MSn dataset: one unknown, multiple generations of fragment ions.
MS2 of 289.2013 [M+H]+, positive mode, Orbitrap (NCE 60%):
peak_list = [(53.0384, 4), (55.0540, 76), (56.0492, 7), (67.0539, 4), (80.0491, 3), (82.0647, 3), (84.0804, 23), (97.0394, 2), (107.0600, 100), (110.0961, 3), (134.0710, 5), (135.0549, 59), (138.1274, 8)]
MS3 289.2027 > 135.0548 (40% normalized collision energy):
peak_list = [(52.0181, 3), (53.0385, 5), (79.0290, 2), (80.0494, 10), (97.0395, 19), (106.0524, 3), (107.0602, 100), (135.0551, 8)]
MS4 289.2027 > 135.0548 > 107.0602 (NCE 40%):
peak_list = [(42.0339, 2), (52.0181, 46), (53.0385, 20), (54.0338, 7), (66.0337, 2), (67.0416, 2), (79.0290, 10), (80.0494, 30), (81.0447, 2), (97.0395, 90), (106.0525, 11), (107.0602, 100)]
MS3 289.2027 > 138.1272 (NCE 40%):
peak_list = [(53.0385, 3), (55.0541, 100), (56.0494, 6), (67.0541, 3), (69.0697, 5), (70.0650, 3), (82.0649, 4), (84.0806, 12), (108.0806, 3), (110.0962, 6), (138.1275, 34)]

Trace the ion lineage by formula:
C16H25N4O+ -(C9H18N2)-> C7H7N2O+ -(CO)-> C6H7N2+
C16H25N4O+ -(C7H9N3O)-> C9H16N+
Write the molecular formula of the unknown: C16H24N4O
Report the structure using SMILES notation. N1(CC2CC2)CCC(NC(=O)CCc2cnccn2)CC1
